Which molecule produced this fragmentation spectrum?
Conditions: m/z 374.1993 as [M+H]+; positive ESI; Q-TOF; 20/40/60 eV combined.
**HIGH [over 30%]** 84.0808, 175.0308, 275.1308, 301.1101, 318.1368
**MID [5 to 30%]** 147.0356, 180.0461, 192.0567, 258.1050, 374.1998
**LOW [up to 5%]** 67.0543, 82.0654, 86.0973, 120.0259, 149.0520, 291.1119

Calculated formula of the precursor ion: C19H25FN5O2+. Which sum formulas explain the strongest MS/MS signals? 301.1101 C15H14FN4O2+, 275.1308 C14H16FN4O+, 175.0308 C9H4FN2O+. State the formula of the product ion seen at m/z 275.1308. C14H16FN4O+. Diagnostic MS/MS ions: 84.0808 = tetrahydropyridinium (piperidine type). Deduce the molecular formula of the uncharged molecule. C19H24FN5O2. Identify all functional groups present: amide, urea, benzene ring, piperidine, aryl fluoride. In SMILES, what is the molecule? CC(C)(C)NC(=O)N1CCC(NC(=O)c2cc3nccnc3cc2F)CC1.
